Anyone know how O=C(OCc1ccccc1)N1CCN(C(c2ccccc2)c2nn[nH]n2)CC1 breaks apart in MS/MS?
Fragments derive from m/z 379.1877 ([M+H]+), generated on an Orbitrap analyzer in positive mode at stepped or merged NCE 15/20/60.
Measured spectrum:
379.1875 12 C20H23N6O2+
309.1599 35 C19H21N2O2+
265.1699 5 C18H21N2+
221.1285 11 C12H17N2O2+
219.1129 17 C12H15N2O2+
177.1386 9 C11H17N2+
175.1229 4 C11H15N2+
131.0601 20
105.0443 4
103.0539 12 C8H7+
95.0487 11
91.0539 100 C7H7+
